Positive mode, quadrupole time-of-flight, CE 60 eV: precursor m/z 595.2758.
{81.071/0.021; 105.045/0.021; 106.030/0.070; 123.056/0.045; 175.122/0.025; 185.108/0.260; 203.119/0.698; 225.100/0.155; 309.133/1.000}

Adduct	[2M+Na]+
Formula	C15H18N4O2
Fragments	225.100 C12H14N2NaO+; 203.119 C12H15N2O+; 185.108 C12H13N2+; 123.056 C6H7N2O+; 106.030 C6H4NO+
Smiles	Cc1nc(C2(NC(=O)c3ccccn3)CCCCC2)no1
